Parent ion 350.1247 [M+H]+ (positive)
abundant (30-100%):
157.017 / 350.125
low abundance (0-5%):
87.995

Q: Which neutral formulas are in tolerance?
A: C15H19ClF3N3O (+1.6 ppm), C8H21F2N7O2S2 (+2.3 ppm), C10H16FN7O6 (+8.1 ppm); 76 CHNOPSFCl formulas within 10 ppm
Q: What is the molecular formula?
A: C15H19ClF3N3O
Q: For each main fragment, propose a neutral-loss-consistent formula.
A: 157.017 C6H6ClN2O+
Q: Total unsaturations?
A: 6
Q: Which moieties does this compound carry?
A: amide; piperidine; pyrazole; trifluoromethyl; aryl chloride
Q: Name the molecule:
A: 6-(4-chloro-1,5-dimethyl-1H-pyrazole-3-carbonyl)-9-(trifluoromethyl)-6-azaspiro[3.5]nonane
Q: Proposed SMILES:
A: Cc1c(Cl)c(C(=O)N2CCC(C(F)(F)F)C3(CCC3)C2)nn1C
Q: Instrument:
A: Bruker timsTOF Pro 2
Q: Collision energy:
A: 20/40/60 eV combined
Q: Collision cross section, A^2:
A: 171.7
